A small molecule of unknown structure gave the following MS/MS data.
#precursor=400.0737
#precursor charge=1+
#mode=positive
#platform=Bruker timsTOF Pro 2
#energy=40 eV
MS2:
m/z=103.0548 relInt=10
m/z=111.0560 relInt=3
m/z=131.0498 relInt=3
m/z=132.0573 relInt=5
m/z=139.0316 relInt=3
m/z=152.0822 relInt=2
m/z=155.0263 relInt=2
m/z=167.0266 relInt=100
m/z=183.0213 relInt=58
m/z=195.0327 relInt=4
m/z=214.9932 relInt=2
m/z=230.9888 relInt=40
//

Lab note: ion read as [M+H]+, so M = 400.0737 - 1.0073 = 399.0664 Da.
There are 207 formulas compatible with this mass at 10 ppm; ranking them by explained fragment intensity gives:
C23H14NO4P +0.9 ppm, 100%
C14H17N5O5S2 -1.7 ppm, 100%
C16H18ClN3O5S +2.1 ppm, 100%
Fragment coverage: C16H18ClN3O5S equals C23H14NO4P. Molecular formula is C16H18ClN3O5S (+2.1 ppm, RDBE 9).
Given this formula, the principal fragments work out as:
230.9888 C9H8ClO3S+, loss of C7H11N3O2
139.0316 C8H8Cl+, loss of C8H11N3O5S
103.0548 C8H7+, loss of C8H12ClN3O5S
In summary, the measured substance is Cc1nnc(C2CN(S(=O)(=O)c3cc(Cl)c4c(c3)CC(C)O4)CCO2)o1, of composition C16H18ClN3O5S.
